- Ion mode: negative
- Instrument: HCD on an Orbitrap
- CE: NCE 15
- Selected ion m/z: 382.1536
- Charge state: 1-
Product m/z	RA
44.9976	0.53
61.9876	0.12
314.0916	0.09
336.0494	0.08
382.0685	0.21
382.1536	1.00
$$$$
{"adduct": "[M+Cl]-", "candidate_formulas": "C18H25N3O4 (-0.9 ppm), C13H28F3N3O2S (-3.6 ppm), C19H21N7 (-4.7 ppm); 20 CHNOPSFCl formulas within 5 ppm", "formula": "C18H25N3O4", "precursor_ion": "C18H25ClN3O4-", "name": "1-[2-(cyclohexyloxy)pyridine-4-carbonyl]-4-hydroxypiperidine-4-carboxamide", "smiles": "NC(=O)C1(O)CCN(C(=O)c2ccnc(OC3CCCCC3)c2)CC1"}
